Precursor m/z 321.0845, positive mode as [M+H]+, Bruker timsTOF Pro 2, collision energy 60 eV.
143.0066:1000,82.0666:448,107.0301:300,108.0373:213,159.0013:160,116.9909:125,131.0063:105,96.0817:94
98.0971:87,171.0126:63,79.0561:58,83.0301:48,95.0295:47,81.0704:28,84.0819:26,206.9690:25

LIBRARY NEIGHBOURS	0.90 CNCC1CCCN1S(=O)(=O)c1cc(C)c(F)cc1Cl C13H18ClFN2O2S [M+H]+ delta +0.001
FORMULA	C13H18ClFN2O2S
DIAGNOSTIC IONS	84.0819 = tetrahydropyridinium (piperidine type)
SMILES	c1c(F)c(C)cc(S(=O)(=O)NCC2CCCNC2)c1Cl
